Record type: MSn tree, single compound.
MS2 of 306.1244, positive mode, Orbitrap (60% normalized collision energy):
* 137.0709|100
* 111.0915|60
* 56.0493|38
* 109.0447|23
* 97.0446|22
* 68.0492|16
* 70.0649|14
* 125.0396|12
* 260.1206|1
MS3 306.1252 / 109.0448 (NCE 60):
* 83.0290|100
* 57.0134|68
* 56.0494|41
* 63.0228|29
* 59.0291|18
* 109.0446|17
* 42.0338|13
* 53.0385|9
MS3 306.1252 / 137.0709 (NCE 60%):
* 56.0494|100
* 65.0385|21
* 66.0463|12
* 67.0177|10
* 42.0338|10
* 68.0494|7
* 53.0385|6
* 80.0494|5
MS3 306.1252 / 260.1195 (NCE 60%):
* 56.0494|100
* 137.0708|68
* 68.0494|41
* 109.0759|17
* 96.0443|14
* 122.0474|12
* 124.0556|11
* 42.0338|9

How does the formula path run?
C15H17FN3O3+, minus C8H11N3O3 gives C7H6F+
C15H17FN3O3+, minus C8H8FNO2 gives C7H9N2O+
C15H17FN3O3+, minus CH2O2 gives C14H15FN3O+
ADDUCT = [M+H]+
FORMULA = C15H16FN3O3
SMILES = n1c(C)c(C(=O)NC(C(=O)O)c2ccccc2F)c(C)n1C
